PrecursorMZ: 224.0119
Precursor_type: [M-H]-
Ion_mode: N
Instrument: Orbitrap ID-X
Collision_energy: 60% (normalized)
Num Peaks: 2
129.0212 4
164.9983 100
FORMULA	C10H8ClNO3
PRECURSOR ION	C10H7ClNO3-
FRAGMENTS	164.9983 C8H4ClNO-
RDBE	7
GROUPS	carboxylic acid; methoxy; benzene ring; indole; aryl chloride
SMILES	COc1cc2c(C(=O)O)c[nH]c2cc1Cl
